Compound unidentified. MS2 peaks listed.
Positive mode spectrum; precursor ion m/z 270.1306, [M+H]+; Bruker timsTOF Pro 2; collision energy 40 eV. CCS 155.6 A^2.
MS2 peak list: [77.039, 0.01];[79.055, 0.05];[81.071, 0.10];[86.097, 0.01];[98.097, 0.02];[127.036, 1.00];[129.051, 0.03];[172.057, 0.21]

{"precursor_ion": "C14H18F2NO2+", "formula": "C14H17F2NO2", "rdbe": "6", "smiles": "CC(CO)(NC(=O)Cc1cccc(F)c1F)C1CC1"}
